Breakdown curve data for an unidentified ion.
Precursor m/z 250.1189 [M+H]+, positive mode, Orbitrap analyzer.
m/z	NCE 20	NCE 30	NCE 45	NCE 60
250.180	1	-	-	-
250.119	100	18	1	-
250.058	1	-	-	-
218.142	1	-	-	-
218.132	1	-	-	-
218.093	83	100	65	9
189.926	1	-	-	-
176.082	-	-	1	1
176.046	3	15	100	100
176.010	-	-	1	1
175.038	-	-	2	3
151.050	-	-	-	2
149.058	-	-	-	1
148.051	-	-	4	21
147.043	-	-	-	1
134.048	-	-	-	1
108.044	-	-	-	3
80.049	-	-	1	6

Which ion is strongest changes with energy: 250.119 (C12H16N3O3+) at the low end, 176.046 (C8H6N3O2+) at the high end.
{"formula": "C12H15N3O3", "name": "Oxibendazole", "smiles": "CCCOc1ccc2nc(NC(=O)OC)[nH]c2c1"}
